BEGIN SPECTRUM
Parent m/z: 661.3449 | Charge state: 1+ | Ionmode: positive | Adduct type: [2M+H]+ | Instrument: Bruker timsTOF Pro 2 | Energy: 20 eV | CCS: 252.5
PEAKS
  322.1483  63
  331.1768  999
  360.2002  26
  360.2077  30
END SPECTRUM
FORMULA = C17H22N4O3
FRAGMENTS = 331.1768 C17H23N4O3+
